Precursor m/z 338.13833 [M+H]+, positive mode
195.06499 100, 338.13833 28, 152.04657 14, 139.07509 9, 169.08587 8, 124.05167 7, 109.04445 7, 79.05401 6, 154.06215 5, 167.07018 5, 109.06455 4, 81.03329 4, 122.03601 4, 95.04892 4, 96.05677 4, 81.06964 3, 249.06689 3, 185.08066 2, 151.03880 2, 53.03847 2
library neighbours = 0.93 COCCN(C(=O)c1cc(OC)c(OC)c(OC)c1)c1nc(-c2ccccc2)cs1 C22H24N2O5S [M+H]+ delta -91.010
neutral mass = 337.1314
formula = C20H19NO4
fragments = 195.06499 C10H11O4+, 169.08587 C9H13O3+, 167.07018 C9H11O3+, 154.06215 C8H10O3+, 152.04657 C8H8O3+, 139.07509 C8H11O2+, 124.05167 C7H8O2+, 109.06455 C7H9O+
groups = amide, methoxy, benzene ring
name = 3,4,5-trimethoxy-N-(2-naphthyl)benzamide
smiles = COc1cc(C(=O)Nc2ccc3ccccc3c2)cc(OC)c1OC
instrument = Orbitrap ID-X
collision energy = merged NCE 20/30/60
